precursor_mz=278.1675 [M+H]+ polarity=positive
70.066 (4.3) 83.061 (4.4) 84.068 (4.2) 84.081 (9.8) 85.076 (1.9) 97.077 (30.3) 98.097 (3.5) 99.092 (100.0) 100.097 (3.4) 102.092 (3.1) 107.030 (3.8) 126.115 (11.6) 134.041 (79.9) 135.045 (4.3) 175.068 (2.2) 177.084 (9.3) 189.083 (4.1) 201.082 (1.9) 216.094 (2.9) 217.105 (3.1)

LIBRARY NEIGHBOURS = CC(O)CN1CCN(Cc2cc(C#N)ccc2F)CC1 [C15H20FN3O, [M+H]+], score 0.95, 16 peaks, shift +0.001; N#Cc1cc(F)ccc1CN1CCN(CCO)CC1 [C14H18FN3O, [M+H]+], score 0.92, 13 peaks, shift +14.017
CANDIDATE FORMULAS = C12H21F2N3O2 (+0.1 ppm), C13H25FNO2P (-1.7 ppm), C14H25ClFNO (-2.3 ppm), C15H20FN3O (+4.3 ppm); 10 CHNOPSFCl formulas within 10 ppm
FORMULA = C15H20FN3O
FRAGMENTS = 134.041 C8H5FN+, 126.115 C7H14N2+, 99.092 C5H11N2+, 97.077 C5H9N2+, 84.081 C5H10N+
GROUPS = alcohol; tertiary amine; nitrile; benzene ring; piperazine; aryl fluoride
SMILES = CC(O)CN1CCN(Cc2ccc(F)cc2C#N)CC1
NAME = 5-fluoro-2-{[4-(2-hydroxypropyl)piperazin-1-yl]methyl}benzonitrile
INSTRUMENT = Bruker timsTOF Pro 2
COLLISION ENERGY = 40 eV
